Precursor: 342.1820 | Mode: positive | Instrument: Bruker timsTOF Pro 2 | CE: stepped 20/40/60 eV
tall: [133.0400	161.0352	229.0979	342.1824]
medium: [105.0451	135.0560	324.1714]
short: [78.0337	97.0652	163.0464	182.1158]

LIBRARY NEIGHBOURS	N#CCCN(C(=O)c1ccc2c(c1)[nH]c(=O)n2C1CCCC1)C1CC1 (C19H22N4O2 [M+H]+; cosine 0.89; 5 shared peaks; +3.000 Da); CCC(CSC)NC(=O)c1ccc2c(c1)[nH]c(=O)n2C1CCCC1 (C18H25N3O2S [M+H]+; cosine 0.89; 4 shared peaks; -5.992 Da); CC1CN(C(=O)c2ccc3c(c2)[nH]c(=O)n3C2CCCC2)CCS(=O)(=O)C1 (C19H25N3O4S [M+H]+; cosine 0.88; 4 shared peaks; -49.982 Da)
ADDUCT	[M+H]+
NEUTRAL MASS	341.1739
FORMULA	C19H23N3O3
FRAGMENTS	229.0979 C13H13N2O2+, 161.0352 C8H5N2O2+, 133.0400 C7H5N2O+
GROUPS	amide, alcohol, benzene ring, imidazole
SMILES	O=C(c1ccc2c(c1)[nH]c(=O)n2C1CCCC1)N1CC(O)(C2CC2)C1
